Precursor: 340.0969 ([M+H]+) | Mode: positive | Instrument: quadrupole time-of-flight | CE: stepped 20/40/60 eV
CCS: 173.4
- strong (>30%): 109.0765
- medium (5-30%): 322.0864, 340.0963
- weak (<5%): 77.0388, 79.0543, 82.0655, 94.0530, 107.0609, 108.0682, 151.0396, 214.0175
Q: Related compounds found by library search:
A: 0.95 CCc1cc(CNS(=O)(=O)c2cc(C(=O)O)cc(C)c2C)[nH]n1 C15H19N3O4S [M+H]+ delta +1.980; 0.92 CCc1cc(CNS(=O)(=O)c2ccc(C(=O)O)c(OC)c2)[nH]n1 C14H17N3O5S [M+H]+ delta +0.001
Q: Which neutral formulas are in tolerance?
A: C22H13NO3 (+0.2 ppm), C14H17N3O5S (+2.2 ppm), C16H18ClNO5 (+6.7 ppm), C8H17ClF3N5O4 (-7.4 ppm), C9H21ClF2N3O4P (-8.9 ppm); 85 CHNOPSFCl formulas within 10 ppm
Q: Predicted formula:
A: C14H17N3O5S
Q: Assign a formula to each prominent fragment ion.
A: 322.0864 C14H16N3O4S+; 109.0765 C6H9N2+; 94.0530 C5H6N2+
Q: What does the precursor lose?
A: H2O (water) to 322.0864
Q: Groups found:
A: carboxylic acid, methoxy, sulfonamide, benzene ring, pyrazole
Q: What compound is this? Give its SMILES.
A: CCc1cc(CNS(=O)(=O)c2ccc(OC)c(C(=O)O)c2)[nH]n1
